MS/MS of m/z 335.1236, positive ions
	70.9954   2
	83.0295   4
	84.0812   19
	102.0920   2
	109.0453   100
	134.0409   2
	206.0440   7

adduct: [M+H]+
formula: C17H19FN2O2S
precursor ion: C17H20FN2O2S+
fragments: 206.0440 C11H9FNS+, 109.0453 C7H6F+, 84.0812 C5H10N+
diagnostic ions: 109.0453 = fluorobenzyl, 84.0812 = tetrahydropyridinium (piperidine type)
smiles: C1(O)CCCN(C(=O)Cc2csc(Cc3ccc(F)cc3)n2)C1
instrument: Bruker timsTOF Pro 2
collision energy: 60 eV
